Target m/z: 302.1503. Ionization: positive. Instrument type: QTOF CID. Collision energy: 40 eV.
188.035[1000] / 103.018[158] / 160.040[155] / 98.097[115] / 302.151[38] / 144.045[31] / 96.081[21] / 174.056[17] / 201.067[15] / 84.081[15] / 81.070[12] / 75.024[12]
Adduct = [M+H]+
Formula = C16H19N3O3
Fragments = 188.035 C10H6NO3+, 160.040 C9H6NO2+, 103.018 C7H3O+
Rdbe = 9
Groups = amide, imide, secondary amine, benzene ring, piperidine
Smiles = CN1C(=O)c2ccc(C(=O)NCC3CCCNC3)cc2C1=O
